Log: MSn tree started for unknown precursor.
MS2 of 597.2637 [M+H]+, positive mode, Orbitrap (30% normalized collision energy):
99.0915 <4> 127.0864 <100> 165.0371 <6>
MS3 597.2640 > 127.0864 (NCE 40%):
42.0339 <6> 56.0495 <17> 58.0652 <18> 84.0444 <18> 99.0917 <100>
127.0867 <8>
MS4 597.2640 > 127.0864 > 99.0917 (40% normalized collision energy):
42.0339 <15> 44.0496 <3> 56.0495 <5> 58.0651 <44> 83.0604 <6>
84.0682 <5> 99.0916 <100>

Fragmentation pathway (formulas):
C33H37N6O3S+ -(C27H26N4O2S)-> C6H11N2O+ -(CO)-> C5H11N2+
{"formula": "C33H36N6O3S", "smiles": "Cc1c(NC(=O)c2cc3c(s2)CCCC3)cccc1-c1cn(C)c(=O)c(Nc2ccc(C3C(=O)N(C)CCN3C)cc2)n1"}
